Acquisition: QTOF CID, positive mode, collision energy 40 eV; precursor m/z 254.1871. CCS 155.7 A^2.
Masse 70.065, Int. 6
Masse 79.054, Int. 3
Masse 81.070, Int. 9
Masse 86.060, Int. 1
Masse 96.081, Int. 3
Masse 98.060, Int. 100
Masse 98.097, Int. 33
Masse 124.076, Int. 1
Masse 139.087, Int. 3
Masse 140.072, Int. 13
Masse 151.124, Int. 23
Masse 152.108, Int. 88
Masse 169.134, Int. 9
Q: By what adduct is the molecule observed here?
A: [M+H]+
Q: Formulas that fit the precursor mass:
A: C10H24FN3O3 (-1.4 ppm), C13H23N3O2 (+3.1 ppm), C8H24ClN7 (+6.5 ppm)
Q: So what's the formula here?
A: C13H23N3O2
Q: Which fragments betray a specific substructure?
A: 70.065 = pyrrolinium (proline/pyrrolidine immonium)
Q: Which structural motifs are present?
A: amide; lactam; primary amine; piperidine
Q: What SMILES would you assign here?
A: NCC1CCCCN1C(=O)CCN1CCCC1=O
